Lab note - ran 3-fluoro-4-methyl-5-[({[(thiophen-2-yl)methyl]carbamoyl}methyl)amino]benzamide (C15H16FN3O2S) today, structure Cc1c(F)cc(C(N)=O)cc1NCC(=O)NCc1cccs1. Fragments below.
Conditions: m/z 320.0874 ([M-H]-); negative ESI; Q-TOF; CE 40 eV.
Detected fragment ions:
82.997 1000 C4H3S- | 109.046 686 C7H6F- | 112.023 105 C5H6NS- | 134.041 327 C8H5FN- | 136.056 82 | 136.060 52 | 149.052 755 C8H6FN2- | 163.068 648 C9H8FN2- | 164.051 598 C9H7FNO- | 177.046 253 | 179.063 168 C9H8FN2O- | 189.046 140
CCS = 171.0
